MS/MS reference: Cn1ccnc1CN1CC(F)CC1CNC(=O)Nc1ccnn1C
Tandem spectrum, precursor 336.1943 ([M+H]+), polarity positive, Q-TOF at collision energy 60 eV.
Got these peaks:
> 30 % | 95.061	124.051 [C5H6N3O+]
5–30 % | 102.072 [C5H9FN+]	157.078 [C7H10FN2O+]	83.061 [C4H7N2+]	96.057	82.066 [C5H8N+]
≤ 5 % | 114.071 [C6H9FN+]	98.072 [C4H8N3+]	111.092 [C6H11N2+]	94.066 [C6H8N+]
